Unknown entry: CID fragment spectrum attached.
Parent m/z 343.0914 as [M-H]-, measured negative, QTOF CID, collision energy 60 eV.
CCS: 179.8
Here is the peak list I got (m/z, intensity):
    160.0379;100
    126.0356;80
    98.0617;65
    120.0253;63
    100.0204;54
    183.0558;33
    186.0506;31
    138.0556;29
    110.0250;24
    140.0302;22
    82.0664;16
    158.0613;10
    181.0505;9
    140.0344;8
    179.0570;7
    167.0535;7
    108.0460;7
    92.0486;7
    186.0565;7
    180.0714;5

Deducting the [M-H]- adduct from the precursor gives 343.0914 + 1.0073 = 344.0987 Da.
Accurate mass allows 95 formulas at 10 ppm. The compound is C15H15F3N2O4 (+0.8 ppm, 8 rings plus double bonds).
Top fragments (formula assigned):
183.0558 C11H7N2O-, loss of C4H7F3O3
160.0379 C7H5F3N-, loss of C8H9NO4
138.0556 C7H8NO2-, loss of C8H6F3NO2
120.0253 C7H3FN-, loss of C8H11F2NO4
98.0617 C5H8NO-, loss of C10H6F3NO3
Cleaved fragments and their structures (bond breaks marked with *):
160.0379 *N(*)c1ccccc1C(F)(F)F
Answer: C15H15F3N2O4, CC(C(=O)O)C(=O)NC1CCN(c2ccccc2C(F)(F)F)C1=O
